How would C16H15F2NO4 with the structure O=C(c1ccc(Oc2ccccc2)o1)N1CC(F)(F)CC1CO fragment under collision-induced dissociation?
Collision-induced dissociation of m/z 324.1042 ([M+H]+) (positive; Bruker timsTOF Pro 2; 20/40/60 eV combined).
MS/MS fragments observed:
    77.040 | 128
    103.055 | 71
    120.063 | 63
    131.050 | 121
    187.040 | 999
    324.104 | 139
